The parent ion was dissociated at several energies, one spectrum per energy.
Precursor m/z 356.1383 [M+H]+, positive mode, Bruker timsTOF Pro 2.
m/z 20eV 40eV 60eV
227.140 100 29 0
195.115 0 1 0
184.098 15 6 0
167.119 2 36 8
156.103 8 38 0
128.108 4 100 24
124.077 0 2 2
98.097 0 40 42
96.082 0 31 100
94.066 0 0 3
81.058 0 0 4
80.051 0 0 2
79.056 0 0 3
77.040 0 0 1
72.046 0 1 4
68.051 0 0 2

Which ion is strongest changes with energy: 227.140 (C11H19N2O3+) at the low end, 96.082 (C6H10N+) at the high end.
fragments: 227.140 C11H19N2O3+; 184.098 C9H14NO3+; 167.119 C9H15N2O+; 156.103 C8H14NO2+; 128.108 C7H14NO+; 98.097 C6H12N+; 96.082 C6H10N+
formula: C16H22ClN3O4
smiles: COC1CCCCN(CC(=O)NCCOc2ncccc2Cl)C1=O
